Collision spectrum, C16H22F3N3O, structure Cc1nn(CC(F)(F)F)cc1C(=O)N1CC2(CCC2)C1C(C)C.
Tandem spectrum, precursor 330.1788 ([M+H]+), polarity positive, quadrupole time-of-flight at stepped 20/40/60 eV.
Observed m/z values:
81.070	5	C6H9+
123.118	5	C9H15+
171.037	4	C7H5F2N2O+
191.043	100	C7H6F3N2O+
208.070	3	C7H9F3N3O+
220.070	5	C8H9F3N3O+
330.180	9	C16H23F3N3O+
